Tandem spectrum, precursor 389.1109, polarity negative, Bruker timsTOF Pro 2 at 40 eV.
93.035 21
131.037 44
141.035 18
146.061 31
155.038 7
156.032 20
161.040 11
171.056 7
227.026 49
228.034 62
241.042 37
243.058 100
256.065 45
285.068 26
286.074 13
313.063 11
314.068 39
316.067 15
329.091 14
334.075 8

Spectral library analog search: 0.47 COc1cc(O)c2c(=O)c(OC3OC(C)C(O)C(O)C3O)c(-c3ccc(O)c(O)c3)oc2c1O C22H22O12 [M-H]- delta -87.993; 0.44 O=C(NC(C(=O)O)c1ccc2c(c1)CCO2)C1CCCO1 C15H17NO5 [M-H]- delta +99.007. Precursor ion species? [M-H]-. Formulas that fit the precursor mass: C15H26ClF3N2S2 (+1.0 ppm), C20H17F3N2O3 (-2.4 ppm), C18H17ClF2N6 (+2.7 ppm); 158 CHNOPSFCl formulas within 10 ppm. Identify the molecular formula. C20H17F3N2O3. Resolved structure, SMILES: c1(CNC(=O)C2Cc3ccccc3OC2C(F)(F)F)ccc(C#N)c(OC)c1.
